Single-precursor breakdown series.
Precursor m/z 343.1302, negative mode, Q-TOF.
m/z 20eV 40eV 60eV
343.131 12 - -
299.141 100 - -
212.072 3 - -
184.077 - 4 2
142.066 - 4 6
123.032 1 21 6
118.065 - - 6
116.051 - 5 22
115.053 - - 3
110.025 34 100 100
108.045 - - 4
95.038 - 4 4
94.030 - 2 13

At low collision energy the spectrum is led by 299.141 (C17H19N2O3-); at high energy, 110.025 (C5H4NO2-) takes over.
adduct	[M-H]-
formula	C18H20N2O5
smiles	O=C(O)c1coc(C(=O)NCC(c2ccccc2)N2CCOCC2)c1
